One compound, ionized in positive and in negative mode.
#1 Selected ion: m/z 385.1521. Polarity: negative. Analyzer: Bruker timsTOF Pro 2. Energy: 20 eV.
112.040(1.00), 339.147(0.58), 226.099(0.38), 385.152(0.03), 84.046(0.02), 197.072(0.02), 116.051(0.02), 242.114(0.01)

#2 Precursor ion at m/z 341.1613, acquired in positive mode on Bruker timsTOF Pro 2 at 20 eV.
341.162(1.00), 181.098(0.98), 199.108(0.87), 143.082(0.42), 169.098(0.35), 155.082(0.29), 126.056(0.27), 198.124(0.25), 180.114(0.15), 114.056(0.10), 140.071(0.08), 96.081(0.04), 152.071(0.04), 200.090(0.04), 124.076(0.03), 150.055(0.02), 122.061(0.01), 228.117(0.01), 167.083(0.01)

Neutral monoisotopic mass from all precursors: 340.1539 from 385.1521 as [M+HCOO]-; 340.1540 from 341.1613 as [M+H]+.
{"formula": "C18H20N4O3", "fragments": "from the [M+HCOO]- precursor, 339.147 C18H19N4O3-, 226.099 C13H12N3O-, 112.040 C5H6NO2-", "smiles": "CNC(=O)C1CC(=O)N(C2CN(C(=O)Cc3cccc(C#N)c3)C2)C1", "name": "1-{1-[2-(3-cyanophenyl)acetyl]azetidin-3-yl}-N-methyl-5-oxopyrrolidine-3-carboxamide"}
